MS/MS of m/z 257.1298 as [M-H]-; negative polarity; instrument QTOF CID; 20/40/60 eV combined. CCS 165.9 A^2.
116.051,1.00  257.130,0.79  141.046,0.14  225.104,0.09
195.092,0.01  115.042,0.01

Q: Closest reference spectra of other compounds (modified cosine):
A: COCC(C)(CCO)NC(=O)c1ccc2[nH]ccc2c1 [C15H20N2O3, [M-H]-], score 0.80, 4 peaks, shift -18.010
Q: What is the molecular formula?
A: C15H18N2O2
Q: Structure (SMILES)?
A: c12ccccc1c(C(=O)NC(COC)C1CC1)c[nH]2
